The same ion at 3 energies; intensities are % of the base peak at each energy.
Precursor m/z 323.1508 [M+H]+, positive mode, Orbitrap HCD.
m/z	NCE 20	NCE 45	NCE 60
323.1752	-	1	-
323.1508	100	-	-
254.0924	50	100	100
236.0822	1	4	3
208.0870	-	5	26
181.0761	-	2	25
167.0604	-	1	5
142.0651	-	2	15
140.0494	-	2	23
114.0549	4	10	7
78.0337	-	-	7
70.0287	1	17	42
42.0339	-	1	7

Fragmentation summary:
208.0870 C13H10N3+, 70.0287 C3H4NO+
Give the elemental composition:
C18H18N4O2
Known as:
7-methyl-2-(4-morpholinylcarbonyl)-5-phenylpyrazolo[1,5-a]pyrimidine
Output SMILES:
Cc1cc(-c2ccccc2)nc2cc(C(=O)N3CCOCC3)nn12
